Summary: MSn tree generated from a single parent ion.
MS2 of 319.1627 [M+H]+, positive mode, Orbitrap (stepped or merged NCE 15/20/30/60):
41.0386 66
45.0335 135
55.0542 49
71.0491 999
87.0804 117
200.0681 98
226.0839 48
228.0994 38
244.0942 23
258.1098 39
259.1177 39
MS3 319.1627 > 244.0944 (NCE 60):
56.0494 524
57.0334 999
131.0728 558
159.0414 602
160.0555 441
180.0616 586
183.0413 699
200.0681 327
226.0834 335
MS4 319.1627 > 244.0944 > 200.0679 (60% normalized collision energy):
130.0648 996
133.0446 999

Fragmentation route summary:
C15H22F3N2O2+ -(C3H9NO)-> C12H13F3NO+ -(C2H4O)-> C10H9F3N+
Question: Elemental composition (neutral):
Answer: C15H21F3N2O2
Question: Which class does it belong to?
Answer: Benzene and substituted derivatives / Trifluoromethylbenzenes
Question: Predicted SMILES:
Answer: COCCCCC(=NOCCN)c1ccc(C(F)(F)F)cc1
Question: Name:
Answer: fluvoxamine
